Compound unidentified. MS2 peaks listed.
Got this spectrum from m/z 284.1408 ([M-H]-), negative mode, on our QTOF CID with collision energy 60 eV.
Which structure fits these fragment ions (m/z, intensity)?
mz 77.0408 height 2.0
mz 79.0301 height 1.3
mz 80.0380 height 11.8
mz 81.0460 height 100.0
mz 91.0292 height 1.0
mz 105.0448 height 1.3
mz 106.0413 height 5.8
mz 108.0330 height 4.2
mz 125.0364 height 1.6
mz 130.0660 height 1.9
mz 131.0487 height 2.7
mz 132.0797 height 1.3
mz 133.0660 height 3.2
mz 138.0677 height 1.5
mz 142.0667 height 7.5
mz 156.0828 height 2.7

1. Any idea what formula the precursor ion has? C16H18N3O2-
2. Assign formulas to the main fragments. 142.0667 C10H8N-; 133.0660 C9H9O-; 108.0330 C5H4N2O-; 106.0413 C5H4N3-; 81.0460 C4H5N2-; 80.0380 C4H4N2-
3. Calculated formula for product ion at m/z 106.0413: C5H4N3-
4. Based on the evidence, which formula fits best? C16H19N3O2
5. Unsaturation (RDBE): 9
6. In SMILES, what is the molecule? Cc1[nH]cnc1C(=O)N1CCOC(C)(c2ccccc2)C1
7. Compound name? 2-methyl-4-(5-methyl-1H-imidazole-4-carbonyl)-2-phenylmorpholine
